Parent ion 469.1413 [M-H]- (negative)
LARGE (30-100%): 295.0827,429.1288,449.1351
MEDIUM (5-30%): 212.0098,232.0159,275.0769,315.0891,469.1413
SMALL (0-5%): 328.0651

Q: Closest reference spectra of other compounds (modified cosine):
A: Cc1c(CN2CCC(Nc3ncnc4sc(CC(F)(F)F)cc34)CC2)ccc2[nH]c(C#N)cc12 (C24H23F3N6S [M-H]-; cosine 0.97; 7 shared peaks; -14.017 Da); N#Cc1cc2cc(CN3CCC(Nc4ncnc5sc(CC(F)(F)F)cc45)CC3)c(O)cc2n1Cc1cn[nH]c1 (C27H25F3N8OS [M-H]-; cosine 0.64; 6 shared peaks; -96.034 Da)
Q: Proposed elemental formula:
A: C23H21F3N6S
Q: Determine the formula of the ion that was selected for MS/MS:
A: C23H20F3N6S-
Q: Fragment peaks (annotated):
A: 449.1351 C23H19F2N6S-, 429.1288 C23H18FN6S-, 315.0891 C13H14F3N4S-, 295.0827 C13H13F2N4S-, 212.0098 C8H4F2N3S-
Q: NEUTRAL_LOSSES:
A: FH (hydrogen fluoride) to 449.1351
Q: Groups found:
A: tertiary amine; nitrile; benzene ring; indole; piperidine; thiophene; pyrimidine
Q: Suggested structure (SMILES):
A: N#Cc1cc2cc(CN3CCC(Nc4ncnc5sc(CC(F)(F)F)cc45)CC3)ccc2[nH]1
Q: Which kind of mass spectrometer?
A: Orbitrap ID-X, MSn scans merged into one pseudo-MS2
Q: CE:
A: stepped or merged NCE 15/20/40/60
